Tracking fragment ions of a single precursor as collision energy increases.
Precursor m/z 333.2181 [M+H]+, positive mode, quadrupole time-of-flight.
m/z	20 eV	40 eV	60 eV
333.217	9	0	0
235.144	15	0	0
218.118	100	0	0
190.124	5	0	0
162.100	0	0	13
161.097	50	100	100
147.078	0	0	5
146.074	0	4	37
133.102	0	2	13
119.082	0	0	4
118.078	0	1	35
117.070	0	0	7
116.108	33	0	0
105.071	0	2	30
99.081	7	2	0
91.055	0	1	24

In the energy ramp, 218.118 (C13H16NO2+) starts as the base peak and 161.097 (C11H13O+) ends as it.
Question: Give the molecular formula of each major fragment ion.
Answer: 235.144 C13H19N2O2+; 218.118 C13H16NO2+; 161.097 C11H13O+; 146.074 C10H10O+; 133.102 C10H13+; 118.078 C9H10+; 116.108 C6H14NO+
Question: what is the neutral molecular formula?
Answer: C19H28N2O3
Question: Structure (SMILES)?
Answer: CC1(NC(=O)CNC(=O)c2ccc(C(C)(C)C)cc2)CCOCC1
